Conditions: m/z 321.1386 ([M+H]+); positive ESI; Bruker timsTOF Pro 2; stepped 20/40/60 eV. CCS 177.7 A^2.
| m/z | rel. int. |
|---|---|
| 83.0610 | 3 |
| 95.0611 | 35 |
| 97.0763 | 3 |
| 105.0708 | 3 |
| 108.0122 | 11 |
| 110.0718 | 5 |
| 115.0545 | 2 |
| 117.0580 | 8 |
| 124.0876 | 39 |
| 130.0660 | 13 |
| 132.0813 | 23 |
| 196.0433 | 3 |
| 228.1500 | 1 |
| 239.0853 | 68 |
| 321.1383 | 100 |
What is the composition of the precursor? C15H21N4O2S+. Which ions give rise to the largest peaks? 239.0853 C11H15N2O2S+, 132.0813 C9H10N+, 130.0660 C9H8N+, 124.0876 C6H10N3+, 117.0580 C8H7N+, 110.0718 C5H8N3+, 108.0122 C2H6NO2S+, 95.0611 C5H7N2+. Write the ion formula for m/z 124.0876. C6H10N3+. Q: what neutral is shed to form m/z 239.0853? C4H6N2. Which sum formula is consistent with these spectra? C15H20N4O2S. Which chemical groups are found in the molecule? sulfonamide; benzene ring; pyrazole. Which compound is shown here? N-methyl-N-[(1-methyl-1H-pyrazol-4-yl)methyl]-1,2,3,4-tetrahydroisoquinoline-2-sulfonamide. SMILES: CN(Cc1cnn(C)c1)S(=O)(=O)N1CCc2ccccc2C1.
